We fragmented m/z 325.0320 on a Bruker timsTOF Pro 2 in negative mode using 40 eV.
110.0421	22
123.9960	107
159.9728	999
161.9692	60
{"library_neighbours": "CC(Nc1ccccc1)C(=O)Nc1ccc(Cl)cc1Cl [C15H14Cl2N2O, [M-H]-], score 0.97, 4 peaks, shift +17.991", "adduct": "[M-H]-", "candidate_formulas": "C15H13Cl2FN2O (+1.2 ppm), C8H7ClF4N8 (-7.8 ppm), C11H17ClFN2O2PS (-8.6 ppm), C11H3FN10O2 (-9.7 ppm); 107 CHNOPSFCl formulas within 10 ppm", "formula": "C15H13Cl2FN2O", "fragments": "159.9728 C6H4Cl2N-; 123.9960 C6H3ClN-", "rdbe": "9", "groups": "amide, aniline nitrogen, benzene ring, aryl fluoride, aryl chloride", "smiles": "CC(Nc1ccc(F)cc1)C(=O)Nc1ccc(Cl)cc1Cl"}
